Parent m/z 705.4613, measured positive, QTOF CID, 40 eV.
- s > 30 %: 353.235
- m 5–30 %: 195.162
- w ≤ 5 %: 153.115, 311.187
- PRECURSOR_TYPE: [2M+H]+
- Predicted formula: C21H28N4O
- Precursor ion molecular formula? C42H57N8O2+
- Fragment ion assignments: 353.235 C21H29N4O+, 195.162 C10H19N4+
- What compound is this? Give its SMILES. C1(c2nncn2C(C)C)CCN(C(=O)CC2CCc3ccccc32)CC1
